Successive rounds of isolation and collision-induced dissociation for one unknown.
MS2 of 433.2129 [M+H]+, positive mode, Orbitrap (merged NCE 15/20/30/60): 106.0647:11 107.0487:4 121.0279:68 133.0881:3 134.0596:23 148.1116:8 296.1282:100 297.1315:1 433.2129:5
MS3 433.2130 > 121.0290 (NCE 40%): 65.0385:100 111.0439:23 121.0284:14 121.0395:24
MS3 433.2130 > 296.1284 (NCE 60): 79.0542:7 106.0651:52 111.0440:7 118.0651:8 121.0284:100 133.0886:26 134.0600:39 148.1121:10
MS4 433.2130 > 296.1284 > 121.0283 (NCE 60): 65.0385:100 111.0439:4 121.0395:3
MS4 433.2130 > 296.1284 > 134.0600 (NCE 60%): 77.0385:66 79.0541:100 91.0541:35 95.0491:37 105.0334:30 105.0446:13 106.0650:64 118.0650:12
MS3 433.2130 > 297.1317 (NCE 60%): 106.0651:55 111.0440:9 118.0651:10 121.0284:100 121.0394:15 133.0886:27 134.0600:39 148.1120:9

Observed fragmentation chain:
C26H29N2O4+ -(C19H24N2O2)-> C7H5O2+
C26H29N2O4+ -(C8H11NO)-> C18H18NO3+ -(C11H13NO)-> C7H5O2+
C26H29N2O4+ -(C8H11NO)-> C18H18NO3+ -(C10H10O2)-> C8H8NO+
Question: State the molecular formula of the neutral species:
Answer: C26H28N2O4
Question: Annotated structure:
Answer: CC(C)c1ccccc1NC(=O)COc1ccc(C(=O)Nc2ccccc2OCC)cc1
